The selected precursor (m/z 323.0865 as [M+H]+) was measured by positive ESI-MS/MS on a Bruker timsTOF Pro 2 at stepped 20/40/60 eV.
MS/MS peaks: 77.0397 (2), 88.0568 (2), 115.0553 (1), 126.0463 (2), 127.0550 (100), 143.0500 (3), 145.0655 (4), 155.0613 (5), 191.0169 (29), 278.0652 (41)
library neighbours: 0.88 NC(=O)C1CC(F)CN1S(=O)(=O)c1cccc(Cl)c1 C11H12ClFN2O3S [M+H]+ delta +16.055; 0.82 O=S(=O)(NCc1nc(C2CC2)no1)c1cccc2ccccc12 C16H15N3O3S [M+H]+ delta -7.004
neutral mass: 322.0787
formula: C15H15FN2O3S
smiles: NC(=O)C1CC(F)CN1S(=O)(=O)c1cccc2ccccc12
